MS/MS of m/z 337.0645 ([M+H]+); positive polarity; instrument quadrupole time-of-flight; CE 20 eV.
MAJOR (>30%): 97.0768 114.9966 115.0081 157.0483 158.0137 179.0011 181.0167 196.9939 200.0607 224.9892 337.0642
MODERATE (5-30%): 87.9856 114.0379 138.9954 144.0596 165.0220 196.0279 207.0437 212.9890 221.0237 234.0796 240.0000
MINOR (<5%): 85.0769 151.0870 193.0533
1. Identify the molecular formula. C13H13ClN6OS
2. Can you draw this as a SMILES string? CCCn1nnnc1CSc1nnc(-c2ccccc2Cl)o1
